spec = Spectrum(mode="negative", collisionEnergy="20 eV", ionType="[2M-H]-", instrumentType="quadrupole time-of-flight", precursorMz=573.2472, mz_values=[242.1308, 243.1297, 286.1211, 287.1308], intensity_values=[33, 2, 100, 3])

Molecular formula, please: C15H17N3O3
For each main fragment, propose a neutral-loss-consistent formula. 286.1211 C15H16N3O3-; 242.1308 C14H16N3O-
Name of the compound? 1-{3-[(2-methylpropanamido)methyl]phenyl}-1H-pyrazole-3-carboxylic acid
Annotation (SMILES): CC(C)C(=O)NCc1cccc(-n2ccc(C(=O)O)n2)c1
